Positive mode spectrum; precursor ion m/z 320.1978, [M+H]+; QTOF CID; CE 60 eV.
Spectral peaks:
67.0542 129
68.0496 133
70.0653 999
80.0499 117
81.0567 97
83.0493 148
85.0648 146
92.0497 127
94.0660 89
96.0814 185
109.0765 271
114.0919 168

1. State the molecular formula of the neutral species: C17H25N3O3
2. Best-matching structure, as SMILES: CC(C)C(=O)Nc1ccc(NC(=O)CNCC2CCCO2)cc1
